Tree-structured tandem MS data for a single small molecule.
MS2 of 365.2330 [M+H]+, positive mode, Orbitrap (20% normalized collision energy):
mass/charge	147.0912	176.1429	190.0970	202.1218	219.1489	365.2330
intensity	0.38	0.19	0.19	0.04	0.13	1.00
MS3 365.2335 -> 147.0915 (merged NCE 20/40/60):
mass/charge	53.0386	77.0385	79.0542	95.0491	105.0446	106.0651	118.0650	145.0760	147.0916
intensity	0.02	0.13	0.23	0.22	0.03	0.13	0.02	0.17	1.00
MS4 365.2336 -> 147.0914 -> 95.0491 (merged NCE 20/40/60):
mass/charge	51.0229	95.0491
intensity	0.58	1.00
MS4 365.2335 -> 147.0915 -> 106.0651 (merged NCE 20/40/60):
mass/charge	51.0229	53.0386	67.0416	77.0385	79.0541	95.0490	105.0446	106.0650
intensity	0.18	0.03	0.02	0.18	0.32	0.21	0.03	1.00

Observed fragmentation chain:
C22H29N4O+ -(C13H18N2O)-> C9H11N2+ -(C2H3N)-> C7H8N+
Q: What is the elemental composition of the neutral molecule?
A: C22H28N4O
Q: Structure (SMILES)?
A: Cc1ccc(CC2CCCN2C(=O)NC2CCCc3nc(C)ncc32)cc1
